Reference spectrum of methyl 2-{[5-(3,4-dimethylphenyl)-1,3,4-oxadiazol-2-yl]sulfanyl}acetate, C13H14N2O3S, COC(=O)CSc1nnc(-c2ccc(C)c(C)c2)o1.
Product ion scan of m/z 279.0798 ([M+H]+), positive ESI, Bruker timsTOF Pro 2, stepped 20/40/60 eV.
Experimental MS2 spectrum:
[(77.0387,0.18) [C6H5+]|(79.0544,0.19)|(105.0702,0.59) [C8H9+]|(116.0500,0.74)|(131.0756,0.76)|(132.0813,0.43)|(133.0654,0.61)|(163.0457,0.26)|(173.0718,1.00) [C10H9N2O+]|(187.0875,0.27)|(236.0749,0.25)|(279.0804,0.50) [C13H15N2O3S+]]
Ion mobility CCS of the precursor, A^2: 162.5
